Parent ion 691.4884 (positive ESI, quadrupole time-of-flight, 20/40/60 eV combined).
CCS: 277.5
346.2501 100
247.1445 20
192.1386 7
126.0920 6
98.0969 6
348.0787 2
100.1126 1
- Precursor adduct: [2M+H]+
- Proposed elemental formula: C20H31N3O2
- Annotation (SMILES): CC1CCCCN1C(=O)NCc1ccc(OC2CCN(C)CC2)cc1
